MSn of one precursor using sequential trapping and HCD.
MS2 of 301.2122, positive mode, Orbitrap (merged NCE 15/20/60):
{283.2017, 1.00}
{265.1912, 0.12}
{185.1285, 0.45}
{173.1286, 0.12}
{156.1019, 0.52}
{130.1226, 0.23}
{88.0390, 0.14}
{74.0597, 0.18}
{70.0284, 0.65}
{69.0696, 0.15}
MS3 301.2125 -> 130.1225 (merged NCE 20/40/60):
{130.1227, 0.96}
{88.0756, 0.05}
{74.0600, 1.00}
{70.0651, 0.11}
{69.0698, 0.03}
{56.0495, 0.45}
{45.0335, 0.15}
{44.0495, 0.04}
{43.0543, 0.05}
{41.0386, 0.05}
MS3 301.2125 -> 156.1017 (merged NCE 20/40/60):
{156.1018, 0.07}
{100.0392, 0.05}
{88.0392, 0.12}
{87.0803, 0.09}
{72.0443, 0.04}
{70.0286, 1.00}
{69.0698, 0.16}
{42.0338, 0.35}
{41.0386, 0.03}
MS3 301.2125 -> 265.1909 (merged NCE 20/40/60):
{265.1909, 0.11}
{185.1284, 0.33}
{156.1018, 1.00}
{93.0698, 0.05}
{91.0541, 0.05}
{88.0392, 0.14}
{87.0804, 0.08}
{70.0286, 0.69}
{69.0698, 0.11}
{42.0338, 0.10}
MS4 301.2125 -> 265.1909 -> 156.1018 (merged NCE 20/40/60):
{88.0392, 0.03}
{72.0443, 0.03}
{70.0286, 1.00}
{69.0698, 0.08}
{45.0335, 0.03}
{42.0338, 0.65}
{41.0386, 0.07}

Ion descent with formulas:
C15H29N2O4+ -(C8H13NO3)-> C7H16NO+
C15H29N2O4+ -(C7H15NO2)-> C8H14NO2+
C15H29N2O4+ -(H4O2)-> C15H25N2O2+ -(C7H11N)-> C8H14NO2+
- Adduct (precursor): [M+H]+
- Which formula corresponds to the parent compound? C15H28N2O4
- Any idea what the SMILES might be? C1COCCC1(O)CCNC(=O)N1CCOC(C(C)C)C1
